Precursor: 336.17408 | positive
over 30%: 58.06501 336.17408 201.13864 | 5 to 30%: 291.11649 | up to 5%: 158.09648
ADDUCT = [M+H]+
NEUTRAL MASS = 335.1667
FORMULA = C17H25N3O2S
PRECURSOR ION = C17H26N3O2S+
FRAGMENTS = 291.11649 C15H19N2O2S+, 201.13864 C13H17N2+, 158.09648 C11H12N+, 58.06501 C3H8N+
NEUTRAL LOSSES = C2H7N (dimethylamine or ethylamine) to 291.11649
CLASS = Indoles and derivatives / Tryptamines and derivatives
NAME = Almotriptan
SMILES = CN(C)CCc1c[nH]c2ccc(CS(=O)(=O)N3CCCC3)cc12
INSTRUMENT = Orbitrap ID-X
COLLISION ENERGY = 20% (normalized)
